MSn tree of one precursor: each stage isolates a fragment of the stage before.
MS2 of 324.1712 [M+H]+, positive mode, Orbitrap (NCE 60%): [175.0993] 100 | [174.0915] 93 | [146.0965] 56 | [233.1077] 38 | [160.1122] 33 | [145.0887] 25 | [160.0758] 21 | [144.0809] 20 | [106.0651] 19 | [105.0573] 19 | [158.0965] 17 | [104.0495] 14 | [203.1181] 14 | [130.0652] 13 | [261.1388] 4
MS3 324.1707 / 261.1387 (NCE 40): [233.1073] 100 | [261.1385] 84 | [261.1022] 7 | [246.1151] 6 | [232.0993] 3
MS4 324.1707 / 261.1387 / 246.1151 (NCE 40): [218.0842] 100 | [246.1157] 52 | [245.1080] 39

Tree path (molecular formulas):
C19H22N3O2+, minus CH5NO2 gives C18H17N2+, minus CH3 gives C17H14N2+
Q: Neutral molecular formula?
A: C19H21N3O2
Q: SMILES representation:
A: Cc1ccc(NC2CCCN(c3ccccc3)C2=O)cc1C(N)=O
